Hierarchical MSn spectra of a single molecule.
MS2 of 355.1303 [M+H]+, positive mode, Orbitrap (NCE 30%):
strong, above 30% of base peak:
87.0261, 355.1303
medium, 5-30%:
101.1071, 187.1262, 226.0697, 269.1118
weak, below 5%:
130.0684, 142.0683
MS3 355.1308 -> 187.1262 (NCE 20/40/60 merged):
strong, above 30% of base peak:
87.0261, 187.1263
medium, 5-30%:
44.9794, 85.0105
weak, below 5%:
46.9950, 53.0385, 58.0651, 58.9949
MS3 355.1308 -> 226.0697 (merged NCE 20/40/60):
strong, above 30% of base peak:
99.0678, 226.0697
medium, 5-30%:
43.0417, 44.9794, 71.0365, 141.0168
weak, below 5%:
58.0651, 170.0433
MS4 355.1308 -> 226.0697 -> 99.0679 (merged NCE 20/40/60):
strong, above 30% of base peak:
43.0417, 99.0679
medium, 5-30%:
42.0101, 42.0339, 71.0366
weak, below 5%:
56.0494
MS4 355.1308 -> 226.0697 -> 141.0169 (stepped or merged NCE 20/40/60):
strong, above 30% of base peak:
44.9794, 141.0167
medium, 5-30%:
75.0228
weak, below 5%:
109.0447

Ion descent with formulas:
C17H24FN2OS2+ -(C8H5FOS)-> C9H19N2S+
C17H24FN2OS2+ -(C6H11NS)-> C11H13FNOS+ -(C6H4FS)-> C5H9NO+
C17H24FN2OS2+ -(C6H11NS)-> C11H13FNOS+ -(C4H7NO)-> C7H6FS+
formula	C17H23FN2OS2
smiles	O=C(CSc1ccc(F)cc1)N1CCCN(C2CCSC2)CC1
name	2-[(4-fluorophenyl)sulfanyl]-1-[4-(thiolan-3-yl)-1,4-diazepan-1-yl]ethan-1-one
